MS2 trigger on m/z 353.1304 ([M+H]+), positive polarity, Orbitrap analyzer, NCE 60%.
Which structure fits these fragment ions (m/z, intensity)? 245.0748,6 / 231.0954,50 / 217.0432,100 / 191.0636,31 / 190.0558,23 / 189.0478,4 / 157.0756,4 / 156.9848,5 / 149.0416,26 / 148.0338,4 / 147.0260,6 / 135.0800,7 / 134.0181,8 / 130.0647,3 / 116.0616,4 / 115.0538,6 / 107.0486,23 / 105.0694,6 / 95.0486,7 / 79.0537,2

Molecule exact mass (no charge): 352.1245
Molecular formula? C20H20N2O2S
What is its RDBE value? 12
Groups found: amide; benzene ring; thiazole
Proposed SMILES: CCC(Oc1ccccc1)C(=O)Nc1nc(-c2ccccc2)c(C)s1
